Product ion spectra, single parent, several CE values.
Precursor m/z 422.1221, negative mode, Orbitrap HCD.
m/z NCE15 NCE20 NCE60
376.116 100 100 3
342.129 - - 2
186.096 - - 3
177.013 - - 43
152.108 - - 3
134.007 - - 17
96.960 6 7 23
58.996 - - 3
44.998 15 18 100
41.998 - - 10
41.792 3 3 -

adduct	[M+HCOO]-
fragments	376.116 C18H22N3O2S2-, 177.013 C8H5N2OS-, 134.007 C7H4NS-, 96.960 HO4S-
formula	C18H23N3O2S2
smiles	O=C(NCC1(N2CCOCC2)CCSCC1)c1ccc2ncsc2c1
